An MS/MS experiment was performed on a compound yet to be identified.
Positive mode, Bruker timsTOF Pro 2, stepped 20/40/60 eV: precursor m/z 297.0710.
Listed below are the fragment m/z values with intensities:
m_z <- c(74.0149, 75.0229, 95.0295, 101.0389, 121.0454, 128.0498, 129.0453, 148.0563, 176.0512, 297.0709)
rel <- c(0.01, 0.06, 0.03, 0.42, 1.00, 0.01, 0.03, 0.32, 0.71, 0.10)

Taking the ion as [M+H]+, the neutral mass is 297.0710 - 1.0073 = 296.0637 Da.
Mass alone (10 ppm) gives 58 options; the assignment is C13H13FN2O3S, error +2.1 ppm, RDBE 8.
Fragment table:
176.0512 C10H7FNO+, loss of C3H7NO2S
148.0563 C9H7FN+, loss of C4H7NO3S
75.0229 C6H3+, loss of C7H11FN2O3S
Putative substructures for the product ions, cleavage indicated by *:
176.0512 *Cc1coc(-c2cccc(F)c2)n1
75.0229 *c1cccc(*)c1
Structure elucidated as O=S1(=O)CCCN1Cc1coc(-c2cccc(F)c2)n1; its formula is C13H13FN2O3S.
